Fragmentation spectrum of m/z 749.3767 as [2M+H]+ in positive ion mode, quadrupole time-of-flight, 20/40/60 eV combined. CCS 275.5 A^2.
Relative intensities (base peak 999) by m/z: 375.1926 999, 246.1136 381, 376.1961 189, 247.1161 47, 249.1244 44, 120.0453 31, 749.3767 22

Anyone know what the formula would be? C20H26N2O5
Any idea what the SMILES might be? C1CC(C(=O)Nc2ccc(C(=O)N3CCC(C(=O)O)CC3)cc2)CC(C)O1
Compound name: 1-[4-(2-methyloxane-4-amido)benzoyl]piperidine-4-carboxylic acid
